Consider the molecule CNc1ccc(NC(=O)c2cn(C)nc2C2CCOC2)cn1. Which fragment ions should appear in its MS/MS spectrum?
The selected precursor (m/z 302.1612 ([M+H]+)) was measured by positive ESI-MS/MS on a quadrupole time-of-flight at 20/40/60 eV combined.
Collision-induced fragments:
High (> 30 %): 133.0766 179.0821 302.1620
Mid (5–30 %): 92.0499 95.0612 109.0640 123.0561 123.0924 124.0875 149.0718 150.0672 151.0872
CCS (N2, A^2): 172.9
